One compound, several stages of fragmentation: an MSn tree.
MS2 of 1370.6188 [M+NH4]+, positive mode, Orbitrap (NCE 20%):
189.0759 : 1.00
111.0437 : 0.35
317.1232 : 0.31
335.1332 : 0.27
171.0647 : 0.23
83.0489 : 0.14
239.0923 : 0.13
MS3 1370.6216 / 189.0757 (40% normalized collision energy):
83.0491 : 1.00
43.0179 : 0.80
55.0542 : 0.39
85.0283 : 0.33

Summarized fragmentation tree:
C62H100NO32+, minus C54H87NO27 gives C8H13O5+
1. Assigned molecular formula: C62H96O32
2. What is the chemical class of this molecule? Terpene glycosides
3. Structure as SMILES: C1(O)C(C(=O)O)OC(OC2C(O)CC3(C)C(CCC4(C)C3CC=C3C5CC(C)(C)CC(O)C5(C(=O)OC5OC(C)C(OC(C)=O)C(OC6OC(CO)C(O)C(O)C6O)C5OC5OC(C)C(O)C(OC6OC(CO)C(O)C(O)C6O)C5O)CCC34C)C2(C)C(=O)O)C(O)C1O
